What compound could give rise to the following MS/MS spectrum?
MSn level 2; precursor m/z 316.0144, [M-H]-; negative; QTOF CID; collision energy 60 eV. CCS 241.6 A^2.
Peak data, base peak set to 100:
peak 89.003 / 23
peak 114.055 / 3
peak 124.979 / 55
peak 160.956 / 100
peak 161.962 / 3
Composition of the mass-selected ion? C13H12Cl2NO4-. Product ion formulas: 160.956 C6H3Cl2O-; 124.979 C6H2ClO-; 89.003 C6HO-. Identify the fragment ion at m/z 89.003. C6HO-. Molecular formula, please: C13H13Cl2NO4. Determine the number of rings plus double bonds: 7. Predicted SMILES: O=C(COc1ccc(Cl)cc1Cl)NC(C(=O)O)C1CC1.
